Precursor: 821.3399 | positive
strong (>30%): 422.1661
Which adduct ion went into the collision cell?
[2M+Na]+
Mass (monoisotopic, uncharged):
399.1758
Which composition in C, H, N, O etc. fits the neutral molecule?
C22H23F2N3O2
MS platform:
Bruker timsTOF Pro 2
Which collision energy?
40 eV
CCS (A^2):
262.9
